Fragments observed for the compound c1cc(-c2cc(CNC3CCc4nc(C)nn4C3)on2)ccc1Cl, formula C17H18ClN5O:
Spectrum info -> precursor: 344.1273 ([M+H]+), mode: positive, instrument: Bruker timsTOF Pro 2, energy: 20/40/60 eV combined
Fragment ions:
344.128[100] (C17H19ClN5O+);136.087[57] (C7H10N3+);192.021[25] (C10H7ClNO+);138.011[21];164.026[19] (C9H7ClN+);110.071[10] (C5H8N3+);126.092[9]
CCS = 180.6
